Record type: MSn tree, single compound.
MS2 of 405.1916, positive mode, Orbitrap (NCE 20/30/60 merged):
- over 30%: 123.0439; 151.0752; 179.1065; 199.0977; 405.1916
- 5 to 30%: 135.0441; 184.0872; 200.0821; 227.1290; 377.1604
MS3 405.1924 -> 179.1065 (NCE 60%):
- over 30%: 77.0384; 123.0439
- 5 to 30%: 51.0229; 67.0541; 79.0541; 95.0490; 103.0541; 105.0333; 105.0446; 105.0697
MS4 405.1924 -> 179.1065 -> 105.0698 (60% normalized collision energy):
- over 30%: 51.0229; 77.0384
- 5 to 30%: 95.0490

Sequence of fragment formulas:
C23H25N4O3+ -(C12H10N4O)-> C11H15O2+ -(C3H6O2)-> C8H9+
Which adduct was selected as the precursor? [M+H]+. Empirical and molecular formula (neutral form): C23H24N4O3. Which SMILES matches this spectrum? CCOc1ccc(Cc2nc(-c3cccc(-c4ccnn4C)c3)no2)cc1OCC. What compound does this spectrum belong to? 5-[(3,4-DIETHOXYPHENYL)METHYL]-3-[3-(1-METHYL-1H-PYRAZOL-5-YL)PHENYL]-1,2,4-OXADIAZOLE.
